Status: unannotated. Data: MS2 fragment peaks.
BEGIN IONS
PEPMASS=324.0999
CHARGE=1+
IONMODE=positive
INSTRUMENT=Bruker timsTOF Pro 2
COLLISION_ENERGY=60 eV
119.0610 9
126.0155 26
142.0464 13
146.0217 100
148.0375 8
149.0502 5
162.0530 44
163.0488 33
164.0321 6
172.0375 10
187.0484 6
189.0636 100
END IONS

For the [M+H]+ case the neutral comes to 324.0999 - 1.0073 = 323.0926 Da.
64 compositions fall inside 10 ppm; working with C12H16F3N3O2S (+3.4 ppm; RDBE 5).
Product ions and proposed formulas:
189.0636 C8H8F3N2+, loss of C4H9NO2S
187.0484 C8H6F3N2+, loss of C4H11NO2S
172.0375 C8H5F3N+, loss of C4H12N2O2S
163.0488 C6H6F3N2+, loss of C6H11NO2S
149.0502 C8H6FN2+, loss of C4H11F2NO2S
148.0375 C6H5F3N+, loss of C6H12N2O2S
146.0217 C6H3F3N+, loss of C6H14N2O2S
142.0464 C7H6F2N+, loss of C5H11FN2O2S
126.0155 C6H2F2N+, loss of C6H15FN2O2S
All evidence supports C12H16F3N3O2S with the connectivity O=S1(=O)CCN(CCNc2ccc(C(F)(F)F)cn2)CC1.
